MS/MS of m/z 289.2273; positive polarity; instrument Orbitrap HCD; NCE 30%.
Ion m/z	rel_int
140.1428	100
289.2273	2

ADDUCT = [M+H]+
NEUTRAL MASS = 288.2202
PRECURSOR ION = C18H29N2O+
FRAGMENTS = 140.1428 C9H18N+
FORMULA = C18H28N2O
RDBE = 6
CLASS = Organic acids and derivatives > Carboxylic acids and derivatives > Amino acids, peptides, and analogues
GROUPS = amide; tertiary amine; benzene ring; piperidine
SMILES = CCCCN1CCCCC1C(=O)Nc1c(C)cccc1C
NAME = Levobupivacaine
